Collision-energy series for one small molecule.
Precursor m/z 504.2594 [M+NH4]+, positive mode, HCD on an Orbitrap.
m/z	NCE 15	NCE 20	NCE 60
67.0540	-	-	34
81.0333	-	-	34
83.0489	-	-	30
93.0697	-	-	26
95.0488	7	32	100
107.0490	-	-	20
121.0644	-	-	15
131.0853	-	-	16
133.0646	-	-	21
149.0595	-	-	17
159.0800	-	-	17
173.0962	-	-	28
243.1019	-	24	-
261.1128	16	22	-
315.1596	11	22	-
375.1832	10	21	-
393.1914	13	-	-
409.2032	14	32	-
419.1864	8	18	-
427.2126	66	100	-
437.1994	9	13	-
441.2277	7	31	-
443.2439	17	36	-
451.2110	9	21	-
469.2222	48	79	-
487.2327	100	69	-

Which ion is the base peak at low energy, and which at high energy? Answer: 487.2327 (C27H35O8+) and 95.0488 (C6H7O+), respectively.
Best-fit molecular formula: C27H34O8. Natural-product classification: Terpenoids; Triterpenoids; Limonoids. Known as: Methyl 6-hydroxyangolensate. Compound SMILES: C=C1C2CCC3(C)C(c4ccoc4)OC(=O)CC13OC1CC(=O)C(C)(C)C(C(O)C(=O)OC)C12C. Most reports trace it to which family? Meliaceae.
